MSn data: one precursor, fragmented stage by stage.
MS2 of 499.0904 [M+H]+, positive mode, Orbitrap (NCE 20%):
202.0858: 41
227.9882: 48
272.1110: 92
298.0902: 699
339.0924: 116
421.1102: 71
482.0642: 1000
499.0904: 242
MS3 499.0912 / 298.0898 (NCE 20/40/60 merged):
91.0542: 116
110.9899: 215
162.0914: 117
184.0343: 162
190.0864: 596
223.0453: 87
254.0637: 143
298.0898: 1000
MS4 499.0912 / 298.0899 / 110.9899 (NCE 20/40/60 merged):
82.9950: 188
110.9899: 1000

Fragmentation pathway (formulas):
C25H24ClN2O3S2+, minus C8H8ClNOS gives C17H16NO2S+
- Formula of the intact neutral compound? C25H23ClN2O3S2
- What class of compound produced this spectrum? Oxazinanes / Morpholines
- SMILES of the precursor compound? O=C1NC(c2ccc(N3CCOCC3)cc2)(c2ccsc2)CC(O)=C1Sc1ccccc1Cl
- Name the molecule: GNE-140
